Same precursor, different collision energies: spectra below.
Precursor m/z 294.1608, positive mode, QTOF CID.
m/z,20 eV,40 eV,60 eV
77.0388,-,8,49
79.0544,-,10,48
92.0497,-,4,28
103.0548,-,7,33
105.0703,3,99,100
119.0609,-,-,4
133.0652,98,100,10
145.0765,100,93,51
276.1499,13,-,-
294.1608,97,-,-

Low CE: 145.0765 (C9H9N2+) most intense. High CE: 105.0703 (C8H9+) most intense.
Question: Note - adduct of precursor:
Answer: [M+H]+
Question: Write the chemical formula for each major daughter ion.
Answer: 276.1499 C18H18N3+; 145.0765 C9H9N2+; 133.0652 C9H9O+; 105.0703 C8H9+; 103.0548 C8H7+; 77.0388 C6H5+
Question: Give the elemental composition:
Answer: C18H19N3O
Question: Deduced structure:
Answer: Cc1ccc(C)c(C(=O)NCCc2nc3ccccc3[nH]2)c1
